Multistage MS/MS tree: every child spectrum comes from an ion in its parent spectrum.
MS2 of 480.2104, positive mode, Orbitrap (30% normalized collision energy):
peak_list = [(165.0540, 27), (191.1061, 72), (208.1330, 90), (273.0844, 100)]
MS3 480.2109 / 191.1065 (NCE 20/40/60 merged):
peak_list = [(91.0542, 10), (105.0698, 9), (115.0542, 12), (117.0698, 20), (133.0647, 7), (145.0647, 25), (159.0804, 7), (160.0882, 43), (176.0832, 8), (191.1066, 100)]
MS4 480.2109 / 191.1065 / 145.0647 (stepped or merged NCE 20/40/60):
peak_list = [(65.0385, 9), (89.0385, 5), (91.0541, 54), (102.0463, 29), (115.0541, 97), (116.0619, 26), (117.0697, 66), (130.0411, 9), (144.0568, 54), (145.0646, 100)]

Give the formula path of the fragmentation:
C24H29F3N3O4+, minus C12H14F3N3O2 gives C12H15O2+, minus C2H6O gives C10H9O+
Q: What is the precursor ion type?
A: [M+H]+
Q: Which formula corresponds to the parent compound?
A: C24H28F3N3O4
Q: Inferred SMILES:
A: COc1ccc(C2CCCN2C(=O)Nc2cc(C(F)(F)F)ccc2N2CCOCC2)cc1OC
